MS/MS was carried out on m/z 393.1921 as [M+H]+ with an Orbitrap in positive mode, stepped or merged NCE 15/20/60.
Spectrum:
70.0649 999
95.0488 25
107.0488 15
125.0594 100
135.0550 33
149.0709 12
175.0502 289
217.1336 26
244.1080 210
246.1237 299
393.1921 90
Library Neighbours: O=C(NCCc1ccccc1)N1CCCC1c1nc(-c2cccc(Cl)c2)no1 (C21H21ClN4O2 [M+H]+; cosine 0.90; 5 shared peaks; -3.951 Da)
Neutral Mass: 392.1848
Candidate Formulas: C22H24N4O3 (0.0 ppm), C10H27F2N8O4P (-3.2 ppm), C12H31ClFN6O3P (-5.0 ppm); 46 CHNOPSFCl formulas within 5 ppm
Formula: C22H24N4O3
Diagnostic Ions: 70.0649 = pyrrolinium (proline/pyrrolidine immonium)
Groups: methoxy, urea, benzene ring, pyrrolidine
Smiles: COc1cccc(-c2noc(C3CCCN3C(=O)Nc3cc(C)cc(C)c3)n2)c1
